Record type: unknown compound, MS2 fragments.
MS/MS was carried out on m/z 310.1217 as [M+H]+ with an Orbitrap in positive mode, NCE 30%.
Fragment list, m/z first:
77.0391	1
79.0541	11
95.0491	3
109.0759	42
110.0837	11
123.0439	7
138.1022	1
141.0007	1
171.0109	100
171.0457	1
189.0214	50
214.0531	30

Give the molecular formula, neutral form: C14H19N3O3S
Deduced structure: COc1ccccc1S(=O)(=O)N(C)Cc1cnn(C)c1C
